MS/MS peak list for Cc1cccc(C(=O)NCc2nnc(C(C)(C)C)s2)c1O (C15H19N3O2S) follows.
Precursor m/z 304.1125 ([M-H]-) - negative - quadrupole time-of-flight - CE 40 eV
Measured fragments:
87.002;100 C2H3N2S-
106.042;7
107.050;11 C7H7O-
132.045;21 C8H6NO-
134.037;10
150.056;38 C8H8NO2-
162.056;6 C9H8NO2-
167.017;11
188.059;12
189.067;2
203.029;12
304.113;4 C15H18N3O2S-
Collision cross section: 179.2
